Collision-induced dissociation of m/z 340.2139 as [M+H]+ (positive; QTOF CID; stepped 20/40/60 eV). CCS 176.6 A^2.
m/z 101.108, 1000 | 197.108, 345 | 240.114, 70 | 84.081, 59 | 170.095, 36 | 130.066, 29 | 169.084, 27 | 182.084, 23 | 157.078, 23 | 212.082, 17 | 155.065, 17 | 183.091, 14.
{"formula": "C19H25N5O", "rdbe": "10", "groups": "secondary amine, urea, benzene ring, piperazine, pyrazole", "smiles": "c1cc(-n2ccc(C3CC3)n2)ccc1CNC(=O)N1CCNC(C)C1"}
